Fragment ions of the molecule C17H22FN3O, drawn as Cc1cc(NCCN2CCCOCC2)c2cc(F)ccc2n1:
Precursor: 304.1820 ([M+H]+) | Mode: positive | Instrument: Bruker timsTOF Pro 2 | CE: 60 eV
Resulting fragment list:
[86.0976 ... 45 | 100.0763 ... 100 | 128.1075 ... 44 | 161.0645 ... 94 | 175.0798 ... 86 | 176.0837 ... 54 | 189.0830 ... 46 | 203.0987 ... 34]
